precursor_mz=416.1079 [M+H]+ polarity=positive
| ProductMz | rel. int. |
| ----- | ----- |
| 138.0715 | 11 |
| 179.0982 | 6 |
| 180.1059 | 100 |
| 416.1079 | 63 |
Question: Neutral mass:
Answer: 415.1002
Question: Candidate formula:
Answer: C20H18FN3O4S
Question: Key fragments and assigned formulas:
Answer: 179.0982 C10H12FN2+, 138.0715 C8H9FN+
Question: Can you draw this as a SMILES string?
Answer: O=S(=O)(c1ccc2c(c1)-c1oncc1CO2)N1CCN(c2ccc(F)cc2)CC1
Question: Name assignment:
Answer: 1-{4H-CHROMENO[3,4-D][1,2]OXAZOLE-8-SULFONYL}-4-(4-FLUOROPHENYL)PIPERAZINE
Question: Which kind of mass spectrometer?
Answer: Orbitrap ID-X
Question: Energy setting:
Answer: NCE 20%
